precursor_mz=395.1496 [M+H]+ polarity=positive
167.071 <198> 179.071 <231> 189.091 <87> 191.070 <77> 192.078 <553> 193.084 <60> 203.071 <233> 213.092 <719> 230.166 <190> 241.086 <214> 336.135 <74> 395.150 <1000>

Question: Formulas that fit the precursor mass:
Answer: C15H30Cl2F2N2OS (-0.2 ppm), C23H22O6 (+1.7 ppm), C17H23FN6S2 (+3.4 ppm); 75 CHNOPSFCl formulas within 5 ppm
Question: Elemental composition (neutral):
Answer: C23H22O6
Question: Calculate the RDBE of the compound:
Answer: 13
Question: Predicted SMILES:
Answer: C1Oc2cc(OC)c(OC)cc2C2C(=O)c3ccc4c(c3OC12)C=CC(C)(C)O4
Question: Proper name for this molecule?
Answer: Deguelin
Question: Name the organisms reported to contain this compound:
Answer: Tephrosia vogelii, Tephrosia strigosa, Tephrosia purpurea and others
Question: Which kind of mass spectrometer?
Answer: Orbitrap ID-X
Question: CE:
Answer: NCE 20%
